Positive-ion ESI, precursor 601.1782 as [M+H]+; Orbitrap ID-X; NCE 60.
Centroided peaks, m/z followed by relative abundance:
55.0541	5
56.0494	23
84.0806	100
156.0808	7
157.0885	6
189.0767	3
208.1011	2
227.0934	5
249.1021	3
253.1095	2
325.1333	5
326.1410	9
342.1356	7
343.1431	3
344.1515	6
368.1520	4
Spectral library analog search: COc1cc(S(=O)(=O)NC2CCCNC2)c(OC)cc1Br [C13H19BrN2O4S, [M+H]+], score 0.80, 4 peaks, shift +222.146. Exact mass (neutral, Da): 600.1710. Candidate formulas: C31H29ClN6O3S (-0.2 ppm), C25H34Cl2F4N4O2S (-1.1 ppm), C23H28Cl2F2N10O3 (+3.0 ppm); 443 CHNOPSFCl formulas within 5 ppm. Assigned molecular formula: C31H29ClN6O3S. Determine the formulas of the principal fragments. 227.0934 C12H11N4O+, 157.0885 C11H11N+, 156.0808 C11H10N+, 84.0806 C5H10N+, 56.0494 C3H6N+, 55.0541 C4H7+. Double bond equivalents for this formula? 20. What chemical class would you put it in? Organoheterocyclic compounds > Diazines > Pyrimidines and pyrimidine derivatives. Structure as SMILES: Cc1ccc2c(NS(=O)(=O)c3ccccc3Cl)cccc2c1Oc1ncccc1-c1ccnc(NC2CCCNC2)n1. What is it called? Kira8.
